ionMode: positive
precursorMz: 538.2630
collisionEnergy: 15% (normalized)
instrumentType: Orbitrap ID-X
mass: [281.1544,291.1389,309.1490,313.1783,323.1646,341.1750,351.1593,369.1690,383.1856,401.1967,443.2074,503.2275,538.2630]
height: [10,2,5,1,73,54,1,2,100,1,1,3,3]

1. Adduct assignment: [M+NH4]+
2. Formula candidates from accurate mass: C18H37N10O2PS2 (+2.3 ppm), C19H37FN2O13 (+2.3 ppm), C17H39ClFN8O3PS (+3.0 ppm), C27H36O10 (-3.2 ppm), C21H38Cl2N8OS (+4.9 ppm); 170 CHNOPSFCl formulas within 5 ppm
3. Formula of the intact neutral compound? C27H36O10
4. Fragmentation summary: 383.1856 C23H27O5+; 341.1750 C21H25O4+; 323.1646 C21H23O3+; 309.1490 C20H21O3+
5. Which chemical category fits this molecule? Steroids and steroid derivatives / Hydroxysteroids
6. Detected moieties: ester, phenol, alcohol, methoxy, benzene ring
7. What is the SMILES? COC(=O)C1(C)C(OC(C)=O)CC(OC(C)=O)C2(C)c3c(O)cc(C(C)C)cc3C(O)C(OC(C)=O)C12
